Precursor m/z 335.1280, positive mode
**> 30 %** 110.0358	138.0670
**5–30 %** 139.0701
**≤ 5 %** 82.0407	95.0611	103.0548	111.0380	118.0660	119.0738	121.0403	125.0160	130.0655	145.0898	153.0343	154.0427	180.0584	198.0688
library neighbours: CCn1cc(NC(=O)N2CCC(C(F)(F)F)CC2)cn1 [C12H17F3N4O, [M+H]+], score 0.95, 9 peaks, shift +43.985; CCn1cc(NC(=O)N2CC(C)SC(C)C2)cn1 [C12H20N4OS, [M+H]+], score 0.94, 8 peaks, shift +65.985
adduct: [M+H]+
candidate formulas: C11H16F2N6O4 (+1.8 ppm), C16H19ClN4O2 (+3.2 ppm), C11H25ClFN2O4P (-5.2 ppm); 76 CHNOPSFCl formulas within 10 ppm
formula: C16H19ClN4O2
fragments: 198.0688 C10H13ClNO+, 138.0670 C6H8N3O+, 110.0358 C4H4N3O+
smiles: CCn1cc(NC(=O)N2CCOC(c3cccc(Cl)c3)C2)cn1
instrument: Bruker timsTOF Pro 2
collision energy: 40 eV
ccs: 185.2
